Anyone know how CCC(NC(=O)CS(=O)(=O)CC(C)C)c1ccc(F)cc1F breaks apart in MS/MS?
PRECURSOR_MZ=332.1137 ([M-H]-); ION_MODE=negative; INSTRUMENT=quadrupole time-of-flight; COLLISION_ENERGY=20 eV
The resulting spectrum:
• 78.987,30 "CH3O2S-"
• 135.049,100 "C5H11O2S-"
• 160.045,21
• 332.112,11 "C15H20F2NO3S-"
